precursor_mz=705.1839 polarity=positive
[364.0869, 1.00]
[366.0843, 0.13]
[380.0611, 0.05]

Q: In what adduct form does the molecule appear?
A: [2M+Na]+
Q: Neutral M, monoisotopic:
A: 341.0965
Q: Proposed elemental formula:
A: C15H20ClN3O2S
Q: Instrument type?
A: Bruker timsTOF Pro 2
Q: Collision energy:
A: 20 eV
Q: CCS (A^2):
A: 251.7
